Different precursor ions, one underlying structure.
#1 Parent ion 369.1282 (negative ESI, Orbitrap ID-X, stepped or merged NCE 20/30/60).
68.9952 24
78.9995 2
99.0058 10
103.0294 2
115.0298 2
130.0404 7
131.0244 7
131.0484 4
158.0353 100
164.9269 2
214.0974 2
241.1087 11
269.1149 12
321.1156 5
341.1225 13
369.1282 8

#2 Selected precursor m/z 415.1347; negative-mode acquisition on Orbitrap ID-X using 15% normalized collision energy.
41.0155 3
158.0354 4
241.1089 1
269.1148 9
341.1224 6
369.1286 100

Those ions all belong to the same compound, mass 370.1355 from 369.1282 as [M-H]-, 370.1365 from 415.1347 as [M+HCOO]-.
Which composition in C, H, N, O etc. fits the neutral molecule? C15H17F3N6O2
Fragment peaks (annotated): from the [M-H]- precursor, 269.1149 C13H13N6O-, 131.0244 C7H3N2O-, 130.0404 C7H4N3-, 99.0058 C2H2F3O-, 68.9952 CF3-
Compound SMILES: O=C(Nc1ccc(-n2cnnn2)cc1)N1CCCC(OCC(F)(F)F)C1
